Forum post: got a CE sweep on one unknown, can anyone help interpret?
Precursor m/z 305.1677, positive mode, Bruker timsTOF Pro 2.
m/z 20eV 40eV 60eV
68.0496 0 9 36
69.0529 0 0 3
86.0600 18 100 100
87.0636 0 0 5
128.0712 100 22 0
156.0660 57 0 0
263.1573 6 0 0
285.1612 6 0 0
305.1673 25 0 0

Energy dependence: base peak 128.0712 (C6H10NO2+) at low CE -> 86.0600 (C4H8NO+) at high CE.
Adduct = [M+H]+
Formula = C14H22F2N2O3
Name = (2R,4R)-1-acetyl-N-[(4,4-difluorocyclohexyl)methyl]-4-hydroxypyrrolidine-2-carboxamide
Smiles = CC(=O)N1CC(O)CC1C(=O)NCC1CCC(F)(F)CC1
